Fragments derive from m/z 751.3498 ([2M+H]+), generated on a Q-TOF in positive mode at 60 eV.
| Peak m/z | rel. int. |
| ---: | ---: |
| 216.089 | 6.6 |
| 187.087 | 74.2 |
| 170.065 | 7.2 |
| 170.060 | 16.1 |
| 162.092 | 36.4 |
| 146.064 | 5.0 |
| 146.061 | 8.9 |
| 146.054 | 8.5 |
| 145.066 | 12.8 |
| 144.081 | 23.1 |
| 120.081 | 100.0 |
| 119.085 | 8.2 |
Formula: C21H21N5O2
Precursor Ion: C42H43N10O4+
Fragments: 162.092 C10H12NO+; 146.061 C9H8NO+; 145.066 C10H9O+; 144.081 C10H10N+; 120.081 C8H10N+
Rdbe: 14
Groups: amide, benzene ring
Smiles: CC(NC(=O)c1ccc2c(c1)CCC2)c1ccc(-n2cc(C(N)=O)nn2)cc1
